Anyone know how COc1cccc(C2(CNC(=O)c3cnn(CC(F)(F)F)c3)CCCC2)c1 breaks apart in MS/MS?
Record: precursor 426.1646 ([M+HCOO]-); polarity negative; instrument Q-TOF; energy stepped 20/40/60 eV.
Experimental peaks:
strong: 380.159 [C19H21F3N3O2-]
medium: 426.164, 149.034 [C5H4F3N2-], 129.027 [C5H3F2N2-], 109.020 [C5H2FN2-]
